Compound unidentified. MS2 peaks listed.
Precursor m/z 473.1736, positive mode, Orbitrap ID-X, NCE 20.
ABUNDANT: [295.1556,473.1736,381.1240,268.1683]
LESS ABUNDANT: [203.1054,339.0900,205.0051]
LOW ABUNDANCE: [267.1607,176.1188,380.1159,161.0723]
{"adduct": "[M+H]+", "neutral_mass": "472.1666", "formula": "C27H25ClN4O2", "rdbe": "17", "smiles": "O=C(c1ccc(-c2ccc(Cl)cc2)o1)N(Cc1ccccn1)c1ccc(N2CCNCC2)cc1", "name": "MK2-IN-1"}
